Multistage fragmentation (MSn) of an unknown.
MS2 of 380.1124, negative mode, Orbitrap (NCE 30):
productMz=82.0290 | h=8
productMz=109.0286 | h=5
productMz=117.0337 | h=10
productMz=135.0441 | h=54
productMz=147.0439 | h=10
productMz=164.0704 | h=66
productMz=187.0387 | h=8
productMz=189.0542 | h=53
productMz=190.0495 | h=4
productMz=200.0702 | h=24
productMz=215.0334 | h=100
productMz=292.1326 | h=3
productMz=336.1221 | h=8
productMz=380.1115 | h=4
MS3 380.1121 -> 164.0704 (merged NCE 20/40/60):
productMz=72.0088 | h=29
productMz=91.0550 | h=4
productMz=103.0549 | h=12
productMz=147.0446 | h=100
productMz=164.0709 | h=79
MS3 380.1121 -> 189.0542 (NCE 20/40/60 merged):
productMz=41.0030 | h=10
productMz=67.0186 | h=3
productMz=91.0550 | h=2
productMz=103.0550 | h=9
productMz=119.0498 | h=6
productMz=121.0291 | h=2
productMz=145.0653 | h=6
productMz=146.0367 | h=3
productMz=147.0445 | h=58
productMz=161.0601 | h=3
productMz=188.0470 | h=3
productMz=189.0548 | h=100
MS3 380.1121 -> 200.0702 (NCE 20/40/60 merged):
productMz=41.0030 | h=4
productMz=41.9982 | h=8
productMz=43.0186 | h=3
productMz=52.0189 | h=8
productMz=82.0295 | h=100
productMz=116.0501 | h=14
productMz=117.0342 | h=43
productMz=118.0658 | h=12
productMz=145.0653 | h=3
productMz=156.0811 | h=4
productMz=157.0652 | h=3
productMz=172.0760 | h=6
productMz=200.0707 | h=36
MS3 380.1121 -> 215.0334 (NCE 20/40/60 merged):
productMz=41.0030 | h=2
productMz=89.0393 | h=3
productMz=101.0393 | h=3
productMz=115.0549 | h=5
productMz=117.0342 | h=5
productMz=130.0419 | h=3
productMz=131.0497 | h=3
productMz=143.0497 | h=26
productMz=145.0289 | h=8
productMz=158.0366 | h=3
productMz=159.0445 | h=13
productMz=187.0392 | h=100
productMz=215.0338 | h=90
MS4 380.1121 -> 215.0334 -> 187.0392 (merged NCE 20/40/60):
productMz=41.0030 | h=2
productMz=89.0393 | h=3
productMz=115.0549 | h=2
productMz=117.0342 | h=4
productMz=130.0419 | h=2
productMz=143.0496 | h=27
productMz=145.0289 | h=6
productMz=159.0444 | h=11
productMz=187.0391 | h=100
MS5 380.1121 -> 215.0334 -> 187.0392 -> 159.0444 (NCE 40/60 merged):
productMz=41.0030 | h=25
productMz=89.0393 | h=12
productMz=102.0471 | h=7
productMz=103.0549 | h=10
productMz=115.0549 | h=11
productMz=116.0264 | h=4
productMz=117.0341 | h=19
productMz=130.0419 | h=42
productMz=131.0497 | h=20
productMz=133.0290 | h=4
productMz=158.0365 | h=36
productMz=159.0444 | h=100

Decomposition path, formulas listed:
C21H18NO6- -(C10H9NO3)-> C11H9O3-
C21H18NO6- -(C9H8O4)-> C12H10NO2-
C21H18NO6- -(C9H11NO2)-> C12H7O4- -(CO)-> C11H7O3- -(CO)-> C10H7O2-
1. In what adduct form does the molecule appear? [M-H]-
2. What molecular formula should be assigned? C21H19NO6
3. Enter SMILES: Cc1c(CC(=O)NC(Cc2ccccc2)C(=O)O)c(=O)oc2cc(O)ccc12
4. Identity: EiM07-28439
